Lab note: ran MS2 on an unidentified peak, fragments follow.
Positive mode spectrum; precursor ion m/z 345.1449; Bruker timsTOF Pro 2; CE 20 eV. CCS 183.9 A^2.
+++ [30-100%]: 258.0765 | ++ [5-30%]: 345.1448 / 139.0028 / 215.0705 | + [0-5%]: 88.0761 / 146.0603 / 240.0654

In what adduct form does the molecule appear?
[M+H]+
exact_mass_neutral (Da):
344.1372
Formula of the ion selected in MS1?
C18H21N2O5+
For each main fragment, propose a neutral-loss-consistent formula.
258.0765 C14H12NO4+, 139.0028 C6H3O4+
m/z 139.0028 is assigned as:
C6H3O4+
Which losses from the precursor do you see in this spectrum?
C4H9NO (morpholine) to 258.0765
Candidate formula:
C18H20N2O5
Any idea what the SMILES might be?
OC(=O)c1coc(C(=O)NCC(c2ccccc2)N2CCOCC2)c1
